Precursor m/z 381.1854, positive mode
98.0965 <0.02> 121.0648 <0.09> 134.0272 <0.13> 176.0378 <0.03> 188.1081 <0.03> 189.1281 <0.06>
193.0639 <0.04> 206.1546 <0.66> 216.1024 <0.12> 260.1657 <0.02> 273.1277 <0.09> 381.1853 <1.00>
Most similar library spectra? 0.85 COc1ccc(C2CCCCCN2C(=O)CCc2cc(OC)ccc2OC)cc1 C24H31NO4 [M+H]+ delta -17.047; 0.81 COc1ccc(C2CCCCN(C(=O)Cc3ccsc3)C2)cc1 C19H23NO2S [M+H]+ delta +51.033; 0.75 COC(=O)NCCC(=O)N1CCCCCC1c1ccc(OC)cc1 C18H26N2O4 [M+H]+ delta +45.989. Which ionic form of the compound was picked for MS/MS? [M+H]+. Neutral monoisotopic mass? 380.1770. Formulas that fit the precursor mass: C20H24N6S (-0.5 ppm), C14H23F3N6O3 (-0.7 ppm), C19H28N2O4S (+3.0 ppm); 77 CHNOPSFCl formulas within 10 ppm. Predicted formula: C19H28N2O4S. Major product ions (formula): 216.1024 C13H14NO2+, 206.1546 C13H20NO+, 134.0272 C4H8NO2S+. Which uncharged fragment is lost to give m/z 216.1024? C6H15NO2S. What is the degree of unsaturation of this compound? 7. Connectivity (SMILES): COc1ccc(C2CCCCCN2C(=O)CCN2CCCS2(=O)=O)cc1. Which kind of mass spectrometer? Bruker timsTOF Pro 2. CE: 20 eV. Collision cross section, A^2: 186.5.
